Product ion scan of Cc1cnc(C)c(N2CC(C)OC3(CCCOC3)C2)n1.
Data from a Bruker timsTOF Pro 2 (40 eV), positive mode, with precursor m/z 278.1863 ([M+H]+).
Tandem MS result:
97.065;0.12
109.077;1.00
136.088;0.22
137.098;0.18
148.088;0.10
164.119;0.34
278.188;0.20
CCS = 167.9
